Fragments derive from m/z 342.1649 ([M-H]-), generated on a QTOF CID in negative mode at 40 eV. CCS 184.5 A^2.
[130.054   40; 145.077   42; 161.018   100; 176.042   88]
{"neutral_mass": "343.1718", "candidate_formulas": "C19H25N3OS (+1.0 ppm), C18H27ClFNO2 (+2.2 ppm), C14H31FNO3PS (-7.1 ppm); 43 CHNOPSFCl formulas within 10 ppm", "formula": "C19H25N3OS", "fragments": "176.042 C9H8N2S-; 161.018 C8H5N2S-; 145.077 C9H9N2-; 130.054 C8H6N2-", "rdbe": "9", "smiles": "c1cccc2c1nc(CSC)n2CC(=O)NCCC1=CCCCC1"}
